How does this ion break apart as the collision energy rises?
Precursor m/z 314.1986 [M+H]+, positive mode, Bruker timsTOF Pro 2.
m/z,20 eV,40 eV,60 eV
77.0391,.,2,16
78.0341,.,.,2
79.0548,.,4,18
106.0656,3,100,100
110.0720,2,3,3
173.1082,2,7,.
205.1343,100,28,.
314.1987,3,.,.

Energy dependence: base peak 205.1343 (C12H17N2O+) at low CE -> 106.0656 (C7H8N+) at high CE.
Question: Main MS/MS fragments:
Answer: 205.1343 C12H17N2O+, 106.0656 C7H8N+, 77.0391 C6H5+
Question: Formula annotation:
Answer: C17H23N5O
Question: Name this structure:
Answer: 3-{[(2S,4R)-4-methoxy-2-{5H,6H,7H-pyrrolo[2,1-c][1,2,4]triazol-3-yl}pyrrolidin-1-yl]methyl}-2-methylpyridine
Question: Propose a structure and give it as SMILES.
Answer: c1cnc(C)c(CN2CC(OC)CC2c2nnc3n2CCC3)c1
